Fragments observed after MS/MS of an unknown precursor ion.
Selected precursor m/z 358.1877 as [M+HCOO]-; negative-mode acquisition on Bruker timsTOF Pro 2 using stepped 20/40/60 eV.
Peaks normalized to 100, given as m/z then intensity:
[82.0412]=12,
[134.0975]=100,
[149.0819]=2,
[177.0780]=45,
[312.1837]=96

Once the [M+HCOO]- adduct is accounted for, M = 358.1877 - 44.9982 = 313.1895 Da.
How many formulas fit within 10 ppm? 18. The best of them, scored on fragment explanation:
C16H27NO5 +1.8 ppm, 100%
C17H23N5O -2.4 ppm, 100%
C14H24FN5O2 -6.1 ppm, 100%
C15H28N3O2P -7.7 ppm, 100%
The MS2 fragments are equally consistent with C17H23N5O and with C16H27NO5; C17H23N5O is the formula (-2.4 ppm, RDBE 9).
Identify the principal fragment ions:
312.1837 C17H22N5O-, loss of formic acid from the adduct (CH2O2)
177.0780 C8H9N4O-, loss of C10H15NO2
134.0975 C9H12N-, loss of C9H12N4O3
82.0412 C3H4N3-, loss of C15H20N2O3
Proposed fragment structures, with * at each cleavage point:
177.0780 *C(=O)NC1CCCn2nc(C)nc21
134.0975 *Nc1ccc(CCC)cc1
82.0412 *c1nc(C)nn1*
In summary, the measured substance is CCCc1ccc(NC(=O)NC2CCCn3nc(C)nc32)cc1, of composition C17H23N5O.
